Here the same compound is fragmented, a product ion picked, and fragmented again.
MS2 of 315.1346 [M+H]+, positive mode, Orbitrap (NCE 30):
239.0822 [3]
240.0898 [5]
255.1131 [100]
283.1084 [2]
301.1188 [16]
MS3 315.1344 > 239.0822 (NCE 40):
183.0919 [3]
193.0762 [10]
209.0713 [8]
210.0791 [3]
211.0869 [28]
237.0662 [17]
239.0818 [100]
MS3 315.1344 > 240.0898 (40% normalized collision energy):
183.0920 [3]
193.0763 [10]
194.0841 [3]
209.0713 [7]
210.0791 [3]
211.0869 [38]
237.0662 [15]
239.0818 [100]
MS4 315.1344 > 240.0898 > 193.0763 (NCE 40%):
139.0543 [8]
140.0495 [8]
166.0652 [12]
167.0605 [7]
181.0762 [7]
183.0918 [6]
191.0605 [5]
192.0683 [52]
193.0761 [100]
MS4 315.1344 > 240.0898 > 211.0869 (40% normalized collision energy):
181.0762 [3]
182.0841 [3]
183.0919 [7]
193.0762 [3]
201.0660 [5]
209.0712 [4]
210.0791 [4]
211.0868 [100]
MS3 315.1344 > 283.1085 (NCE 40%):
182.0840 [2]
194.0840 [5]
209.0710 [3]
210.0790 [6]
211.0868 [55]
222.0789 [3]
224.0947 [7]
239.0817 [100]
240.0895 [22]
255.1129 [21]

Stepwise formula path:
C17H19N2O4+ -(C3H8O2)-> C14H11N2O2+
C17H19N2O4+ -(C3H7O2)-> C14H12N2O2+ -(CH3O2)-> C13H9N2+
C17H19N2O4+ -(C3H7O2)-> C14H12N2O2+ -(CHO)-> C13H11N2O+
C17H19N2O4+ -(CH4O)-> C16H15N2O3+
1. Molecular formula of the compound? C17H18N2O4
2. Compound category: Pyridoindoles
3. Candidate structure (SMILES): CCc1c(C(=O)OC)ncc2[nH]c3cc(OC)c(OC)cc3c12
4. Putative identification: DMCM
